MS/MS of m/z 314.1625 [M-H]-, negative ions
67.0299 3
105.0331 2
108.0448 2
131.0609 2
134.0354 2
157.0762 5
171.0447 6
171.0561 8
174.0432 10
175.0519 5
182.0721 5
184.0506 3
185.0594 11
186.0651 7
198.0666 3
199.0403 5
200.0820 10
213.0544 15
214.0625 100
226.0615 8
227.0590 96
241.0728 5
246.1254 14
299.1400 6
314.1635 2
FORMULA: C16H21N5O2
FRAGMENTS: 227.0590 C11H7N4O2-; 214.0625 C11H8N3O2-; 213.0544 C11H7N3O2-
NAME: 4-[4-ethyl-3-(1H-imidazol-2-yl)piperazine-1-carbonyl]-6-methylpyridin-2-ol
SMILES: CCN1CCN(C(=O)c2cc(C)nc(O)c2)CC1c1ncc[nH]1
INSTRUMENT: Bruker timsTOF Pro 2
COLLISION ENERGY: 40 eV
CCS: 184.9
